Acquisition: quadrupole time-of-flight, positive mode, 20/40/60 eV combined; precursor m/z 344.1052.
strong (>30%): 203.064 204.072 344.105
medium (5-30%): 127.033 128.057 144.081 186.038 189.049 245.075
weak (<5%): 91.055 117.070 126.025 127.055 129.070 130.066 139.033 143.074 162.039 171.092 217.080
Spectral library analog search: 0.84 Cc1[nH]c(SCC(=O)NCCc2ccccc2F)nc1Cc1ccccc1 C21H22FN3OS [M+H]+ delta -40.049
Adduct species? [M+H]+
exact_mass_neutral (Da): 343.0966
Candidate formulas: C17H17N3O3S (-3.3 ppm), C15H16F3N3OS (+3.8 ppm), C15H11F2N7O (-4.1 ppm); 80 CHNOPSFCl formulas within 10 ppm
Composition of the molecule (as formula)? C15H16F3N3OS
Write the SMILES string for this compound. Cc1[nH]c(SCC(=O)NCC(F)(F)F)nc1Cc1ccccc1
